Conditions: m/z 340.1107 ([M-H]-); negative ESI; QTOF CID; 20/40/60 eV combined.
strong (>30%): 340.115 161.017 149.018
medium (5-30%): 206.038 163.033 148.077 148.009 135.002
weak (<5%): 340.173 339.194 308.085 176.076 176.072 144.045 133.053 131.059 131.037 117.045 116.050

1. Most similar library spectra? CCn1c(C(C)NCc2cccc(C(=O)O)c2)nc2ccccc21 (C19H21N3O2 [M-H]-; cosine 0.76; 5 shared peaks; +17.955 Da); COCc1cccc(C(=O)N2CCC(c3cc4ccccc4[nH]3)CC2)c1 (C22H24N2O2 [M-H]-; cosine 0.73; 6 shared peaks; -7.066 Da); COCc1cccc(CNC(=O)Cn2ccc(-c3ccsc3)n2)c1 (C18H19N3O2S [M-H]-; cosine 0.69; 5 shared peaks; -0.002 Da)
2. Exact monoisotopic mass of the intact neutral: 341.1198
3. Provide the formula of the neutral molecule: C18H19N3O2S
4. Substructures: amide; methoxy; benzene ring; thiophene; pyrazole
5. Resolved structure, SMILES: s1ccc(-c2ccn(CC(=O)NCc3ccccc3COC)n2)c1
